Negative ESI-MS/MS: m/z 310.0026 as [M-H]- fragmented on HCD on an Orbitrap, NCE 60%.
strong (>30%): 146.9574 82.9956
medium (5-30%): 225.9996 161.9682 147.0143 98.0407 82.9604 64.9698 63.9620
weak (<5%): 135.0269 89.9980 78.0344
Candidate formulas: C12H9NO7S (-0.3 ppm), C10H11F2NO4S2 (+0.4 ppm), C7H16Cl2FN3OS2 (+0.9 ppm); 38 CHNOPSFCl formulas within 5 ppm. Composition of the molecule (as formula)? C10H11F2NO4S2. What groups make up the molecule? carboxylic acid; sulfonamide; piperidine; thiophene. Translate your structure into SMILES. O=C(O)C1CN(S(=O)(=O)c2ccsc2)CCC1(F)F.
